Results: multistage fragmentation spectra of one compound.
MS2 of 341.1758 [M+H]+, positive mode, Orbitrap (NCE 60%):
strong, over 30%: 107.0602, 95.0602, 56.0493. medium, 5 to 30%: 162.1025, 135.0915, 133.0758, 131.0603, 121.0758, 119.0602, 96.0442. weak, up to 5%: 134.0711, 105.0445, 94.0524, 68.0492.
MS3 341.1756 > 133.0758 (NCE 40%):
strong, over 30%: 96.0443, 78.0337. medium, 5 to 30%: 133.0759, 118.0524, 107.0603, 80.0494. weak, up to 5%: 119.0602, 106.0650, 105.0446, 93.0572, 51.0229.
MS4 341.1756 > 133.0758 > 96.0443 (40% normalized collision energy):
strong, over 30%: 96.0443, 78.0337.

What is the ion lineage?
C22H21N4+ -(C14H12N2)-> C8H9N2+
Empirical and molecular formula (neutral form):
C22H20N4
Tentative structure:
c1ccc(N2CCN(N=C3c4ccccc4-c4ccccc43)CC2)nc1
Compound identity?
N-(9H-fluoren-9-ylidene)-4-(2-pyridinyl)-1-piperazinamine
